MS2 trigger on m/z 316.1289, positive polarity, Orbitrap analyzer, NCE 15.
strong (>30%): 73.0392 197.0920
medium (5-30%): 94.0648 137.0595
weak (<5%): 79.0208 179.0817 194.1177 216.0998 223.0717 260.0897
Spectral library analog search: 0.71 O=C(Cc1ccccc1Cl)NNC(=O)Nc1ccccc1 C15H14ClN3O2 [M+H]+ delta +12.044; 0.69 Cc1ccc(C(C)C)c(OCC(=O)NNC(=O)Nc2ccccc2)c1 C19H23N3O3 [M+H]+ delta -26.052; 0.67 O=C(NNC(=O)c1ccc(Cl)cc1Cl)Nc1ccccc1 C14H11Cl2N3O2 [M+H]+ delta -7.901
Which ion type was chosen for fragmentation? [M+H]+
Possible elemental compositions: C16H17N3O4 (-0.9 ppm), C13H21ClF3NO2 (+1.1 ppm), C11H17F4N3O3 (+3.2 ppm), C10H26N3O2PS2 (+3.9 ppm), C10H23Cl2N5O2 (-4.0 ppm); 21 CHNOPSFCl formulas within 5 ppm
Candidate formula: C16H17N3O4
Which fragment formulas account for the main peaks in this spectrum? 197.0920 C9H13N2O3+; 137.0595 C8H9O2+; 94.0648 C6H8N+; 73.0392 C2H5N2O+
Putative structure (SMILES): COc1ccccc1OCC(=O)NNC(=O)Nc1ccccc1
